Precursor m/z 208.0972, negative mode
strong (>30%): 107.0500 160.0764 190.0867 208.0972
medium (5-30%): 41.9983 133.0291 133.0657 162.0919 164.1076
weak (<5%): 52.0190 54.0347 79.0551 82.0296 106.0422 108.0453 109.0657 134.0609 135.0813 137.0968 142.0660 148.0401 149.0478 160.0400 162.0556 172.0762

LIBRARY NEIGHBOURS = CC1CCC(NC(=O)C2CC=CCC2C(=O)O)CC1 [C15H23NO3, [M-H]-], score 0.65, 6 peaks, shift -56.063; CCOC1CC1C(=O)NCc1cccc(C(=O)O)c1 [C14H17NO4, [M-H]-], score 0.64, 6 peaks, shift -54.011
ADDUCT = [M-H]-
CANDIDATE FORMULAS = C6H16ClN5O (+0.7 ppm), C9H17F2NS (-2.4 ppm), C11H15NO3 (-3.4 ppm); 4 CHNOPSFCl formulas within 5 ppm
FORMULA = C11H15NO3
FRAGMENTS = 190.0867 C11H12NO2-; 164.1076 C10H14NO-; 162.0919 C10H12NO-; 160.0764 C10H10NO-; 133.0657 C9H9O-; 133.0291 C8H5O2-; 107.0500 C7H7O-; 41.9983 CNO-
NEUTRAL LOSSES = H2O (water) to 190.0867; CO2 (carbon dioxide) to 164.1076; CH2O2 (formic acid (or H2O + CO)) to 162.0919
DIAGNOSTIC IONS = 41.9983 = cyanate
SMILES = C(=O)(NC1CC1)C1CC=CCC1C(=O)O
INSTRUMENT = Orbitrap ID-X, MSn scans merged into one pseudo-MS2
COLLISION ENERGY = stepped or merged NCE 20/30/40/60
